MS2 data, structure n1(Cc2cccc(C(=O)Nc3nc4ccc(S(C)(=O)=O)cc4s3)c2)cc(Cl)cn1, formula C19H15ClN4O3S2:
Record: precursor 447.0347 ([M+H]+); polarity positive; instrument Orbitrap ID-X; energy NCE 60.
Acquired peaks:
strong (>30%): 89.039 [C7H5+] 90.046 [C7H6+] 118.041 156.068 164.026 191.037 [C10H8ClN2+] 219.032 [C11H8ClN2O+] 266.051
medium (5-30%): 128.049 155.060 [C10H7N2+] 237.045 238.056
